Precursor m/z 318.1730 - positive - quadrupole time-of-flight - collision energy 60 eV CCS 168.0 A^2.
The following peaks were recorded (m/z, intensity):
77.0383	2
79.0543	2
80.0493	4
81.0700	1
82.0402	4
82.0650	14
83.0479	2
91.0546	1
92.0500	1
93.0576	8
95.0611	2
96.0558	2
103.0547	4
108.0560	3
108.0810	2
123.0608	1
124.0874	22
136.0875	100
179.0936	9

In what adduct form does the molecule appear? [M+H]+. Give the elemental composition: C16H20FN5O. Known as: 1-[2-(3-fluorophenyl)ethyl]-3-({5H,6H,7H,8H-[1,2,4]triazolo[4,3-a]pyridin-3-yl}methyl)urea. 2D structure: O=C(NCCc1cccc(F)c1)NCc1nnc2n1CCCC2.
